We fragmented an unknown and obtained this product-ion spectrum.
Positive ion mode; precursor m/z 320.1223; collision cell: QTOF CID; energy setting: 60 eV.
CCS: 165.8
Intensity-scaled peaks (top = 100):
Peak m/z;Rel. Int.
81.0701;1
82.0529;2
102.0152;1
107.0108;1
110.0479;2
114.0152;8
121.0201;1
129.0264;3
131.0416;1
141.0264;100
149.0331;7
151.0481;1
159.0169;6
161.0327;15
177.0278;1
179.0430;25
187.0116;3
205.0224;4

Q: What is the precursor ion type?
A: [M+H]+
Q: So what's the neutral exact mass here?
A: 319.1144
Q: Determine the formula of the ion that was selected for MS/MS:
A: C13H17F3N3O3+
Q: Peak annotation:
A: 179.0430 C6H6F3N2O+, 161.0327 C6H4F3N2+, 149.0331 C5H4F3N2+, 141.0264 C6H3F2N2+, 114.0152 C5H2F2N+
Q: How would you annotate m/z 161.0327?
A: C6H4F3N2+
Q: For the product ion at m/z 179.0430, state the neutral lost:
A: C7H11NO2
Q: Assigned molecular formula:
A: C13H16F3N3O3
Q: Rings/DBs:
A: 6
Q: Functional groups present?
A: urea, pyridine, trifluoromethyl
Q: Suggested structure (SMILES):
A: O=C(NCC1CCCOC1)Nc1cc(C(F)(F)F)c[nH]c1=O
